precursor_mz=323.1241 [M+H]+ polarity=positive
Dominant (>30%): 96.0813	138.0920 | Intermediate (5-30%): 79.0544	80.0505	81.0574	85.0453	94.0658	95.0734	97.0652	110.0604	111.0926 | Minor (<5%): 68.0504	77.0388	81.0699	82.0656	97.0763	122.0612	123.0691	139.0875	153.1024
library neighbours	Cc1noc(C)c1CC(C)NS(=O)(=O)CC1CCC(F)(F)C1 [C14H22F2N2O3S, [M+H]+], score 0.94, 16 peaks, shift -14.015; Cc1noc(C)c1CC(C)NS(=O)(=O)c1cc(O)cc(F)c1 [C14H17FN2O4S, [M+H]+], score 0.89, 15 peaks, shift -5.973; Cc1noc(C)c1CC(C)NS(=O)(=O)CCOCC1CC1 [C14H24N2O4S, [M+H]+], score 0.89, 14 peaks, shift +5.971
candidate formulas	C14H24FO3PS (+0.1 ppm), C13H20F2N2O3S (+1.7 ppm), C11H17F3N6S (-6.0 ppm); 60 CHNOPSFCl formulas within 10 ppm
formula	C13H20F2N2O3S
fragments	111.0926 C6H11N2+; 110.0604 C6H8NO+; 96.0813 C6H10N+; 95.0734 C6H9N+; 85.0453 C5H6F+; 81.0574 C5H7N+
smiles	Cc1noc(C)c1CC(C)NS(=O)(=O)CC1CCC1(F)F
instrument	Bruker timsTOF Pro 2
collision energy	40 eV
ccs	165.1
